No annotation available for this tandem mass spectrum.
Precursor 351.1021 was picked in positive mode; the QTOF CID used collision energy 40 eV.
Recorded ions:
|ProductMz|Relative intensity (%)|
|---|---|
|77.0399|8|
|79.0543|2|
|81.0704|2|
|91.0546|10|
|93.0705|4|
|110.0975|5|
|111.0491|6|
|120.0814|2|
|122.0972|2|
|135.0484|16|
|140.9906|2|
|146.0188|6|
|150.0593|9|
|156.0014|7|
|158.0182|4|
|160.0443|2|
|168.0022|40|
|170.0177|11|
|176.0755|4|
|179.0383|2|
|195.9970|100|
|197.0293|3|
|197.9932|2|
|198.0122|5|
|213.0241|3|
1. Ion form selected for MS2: [M+H]+
2. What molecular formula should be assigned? C16H16ClFN4O2
3. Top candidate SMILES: O=C(NC1CC(O)C12CCC2)c1cn(-c2cccc(Cl)c2F)nn1
